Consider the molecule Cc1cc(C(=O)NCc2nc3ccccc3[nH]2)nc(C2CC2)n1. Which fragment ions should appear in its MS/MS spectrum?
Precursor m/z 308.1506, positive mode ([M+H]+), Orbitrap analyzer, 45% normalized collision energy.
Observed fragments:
above 30% of base peak	131.060
5-30%	178.098 133.076 135.091
below 5%	190.098
